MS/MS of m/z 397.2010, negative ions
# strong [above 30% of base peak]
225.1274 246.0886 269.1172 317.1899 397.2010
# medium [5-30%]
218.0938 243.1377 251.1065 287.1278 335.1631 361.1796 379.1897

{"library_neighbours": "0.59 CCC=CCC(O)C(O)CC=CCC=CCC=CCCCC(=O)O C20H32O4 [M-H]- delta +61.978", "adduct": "[M-H]-", "neutral_mass": "398.2093", "candidate_formulas": "C15H29F3N6OS (+1.8 ppm), C24H30O5 (-2.6 ppm), C20H26F4N4 (-2.7 ppm), C22H29F3O3 (+3.5 ppm), C28H30S (+3.7 ppm); 41 CHNOPSFCl formulas within 5 ppm", "formula": "C24H30O5", "class": "Fatty Acyls / Fatty alcohols", "smiles": "CC#CCC(C)C(O)C=CC1C(O)CC2Oc3c(CCCC(=O)O)cccc3C21", "name": "beraprost", "instrument": "Orbitrap ID-X", "collision_energy": "NCE 30"}
